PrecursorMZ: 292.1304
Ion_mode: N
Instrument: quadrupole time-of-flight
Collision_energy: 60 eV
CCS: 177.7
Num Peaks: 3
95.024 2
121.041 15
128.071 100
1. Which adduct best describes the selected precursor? [M-H]-
2. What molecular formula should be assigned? C14H19N3O4
3. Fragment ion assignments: 128.071 C6H10NO2-, 121.041 C6H5N2O-
4. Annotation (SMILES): O=C(O)C1CCCCN1C(=O)CCc1nc(C2CC2)no1
